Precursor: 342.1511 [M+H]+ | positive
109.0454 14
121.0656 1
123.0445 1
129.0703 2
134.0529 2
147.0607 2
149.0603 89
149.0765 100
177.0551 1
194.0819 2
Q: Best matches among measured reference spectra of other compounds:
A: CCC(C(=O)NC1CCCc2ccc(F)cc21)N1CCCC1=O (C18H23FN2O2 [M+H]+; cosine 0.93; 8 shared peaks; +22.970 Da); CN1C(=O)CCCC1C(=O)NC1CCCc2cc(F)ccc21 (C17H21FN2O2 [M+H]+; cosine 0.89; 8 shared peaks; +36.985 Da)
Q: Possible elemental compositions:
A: C17H21F2NO4 (-0.1 ppm), C20H20FNO3 (+3.2 ppm), C15H18F3N5O (-7.4 ppm); 48 CHNOPSFCl formulas within 10 ppm
Q: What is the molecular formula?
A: C20H20FNO3
Q: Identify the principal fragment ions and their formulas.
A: 149.0765 C10H10F+, 109.0454 C7H6F+
Q: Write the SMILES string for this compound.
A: O=C(Cc1ccc2c(c1)OCCO2)NC1CCCc2cc(F)ccc21
Q: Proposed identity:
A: 2-(2,3-dihydro-1,4-benzodioxin-6-yl)-N-(6-fluoro-1,2,3,4-tetrahydronaphthalen-1-yl)acetamide
Q: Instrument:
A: Bruker timsTOF Pro 2
Q: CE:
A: 40 eV
Q: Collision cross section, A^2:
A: 183.5
